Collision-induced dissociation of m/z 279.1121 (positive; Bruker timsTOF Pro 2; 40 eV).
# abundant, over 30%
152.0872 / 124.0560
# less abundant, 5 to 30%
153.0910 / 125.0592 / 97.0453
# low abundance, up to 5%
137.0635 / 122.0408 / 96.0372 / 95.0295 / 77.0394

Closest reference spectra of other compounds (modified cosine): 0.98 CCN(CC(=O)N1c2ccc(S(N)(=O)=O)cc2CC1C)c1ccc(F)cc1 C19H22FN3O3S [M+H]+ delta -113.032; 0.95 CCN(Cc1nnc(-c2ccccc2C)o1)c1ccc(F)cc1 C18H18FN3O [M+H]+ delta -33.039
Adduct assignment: [M+H]+
Neutral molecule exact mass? 278.1042
Elemental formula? C12H14F4N2O
Give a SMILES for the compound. CCN(CC(=O)NCC(F)(F)F)c1cccc(F)c1
